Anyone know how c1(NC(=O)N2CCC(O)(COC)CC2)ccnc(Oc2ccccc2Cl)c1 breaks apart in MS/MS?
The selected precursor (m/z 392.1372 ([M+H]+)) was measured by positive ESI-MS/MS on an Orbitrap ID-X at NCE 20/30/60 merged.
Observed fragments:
above 30% of base peak	211.050 [C12H7N2O2+],247.027 [C12H8ClN2O2+]
5-30%	96.081 [C6H10N+],128.107 [C7H14NO+],137.034 [C6H5N2O2+],146.117 [C7H16NO2+],392.138 [C19H23ClN3O4+]
